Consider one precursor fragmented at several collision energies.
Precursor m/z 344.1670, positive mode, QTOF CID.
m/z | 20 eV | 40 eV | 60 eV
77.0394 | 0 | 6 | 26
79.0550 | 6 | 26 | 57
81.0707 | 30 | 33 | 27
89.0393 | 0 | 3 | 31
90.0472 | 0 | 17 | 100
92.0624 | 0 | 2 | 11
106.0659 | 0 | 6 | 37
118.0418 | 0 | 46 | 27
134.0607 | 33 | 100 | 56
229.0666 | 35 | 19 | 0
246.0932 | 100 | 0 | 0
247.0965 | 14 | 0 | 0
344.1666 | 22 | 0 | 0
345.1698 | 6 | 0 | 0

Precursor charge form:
[M+H]+
Annotate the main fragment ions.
246.0932 C14H13FNO2+; 229.0666 C14H10FO2+; 118.0418 C8H6O+; 92.0624 C7H8+; 81.0707 C6H9+
Provide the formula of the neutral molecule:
C20H22FNO3
What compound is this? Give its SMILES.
O=C(NC(CCO)C1CC1)c1cccc(COc2cccc(F)c2)c1
Library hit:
N-(1-cyclopropyl-3-hydroxypropyl)-3-[(3-fluorophenoxy)methyl]benzamide
